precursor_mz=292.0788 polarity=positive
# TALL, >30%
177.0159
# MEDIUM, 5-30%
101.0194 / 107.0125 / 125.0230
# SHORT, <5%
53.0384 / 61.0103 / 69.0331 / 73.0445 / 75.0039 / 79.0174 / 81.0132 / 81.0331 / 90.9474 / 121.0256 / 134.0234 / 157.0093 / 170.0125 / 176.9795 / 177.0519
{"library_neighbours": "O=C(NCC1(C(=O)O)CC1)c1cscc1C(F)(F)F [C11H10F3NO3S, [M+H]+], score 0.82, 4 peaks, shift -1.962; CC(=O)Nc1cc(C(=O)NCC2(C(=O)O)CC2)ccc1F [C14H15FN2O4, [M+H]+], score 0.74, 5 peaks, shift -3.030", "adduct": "[M+H]+", "formula": "C12H12F3NO4", "fragments": "177.0159 C7H4F3O2+, 107.0125 C6H3O2+, 101.0194 C5H3F2+", "smiles": "Cc1occ(C(F)(F)F)c1C(=O)NCC1(C(=O)O)CC1", "instrument": "Orbitrap ID-X", "collision_energy": "60% (normalized)"}
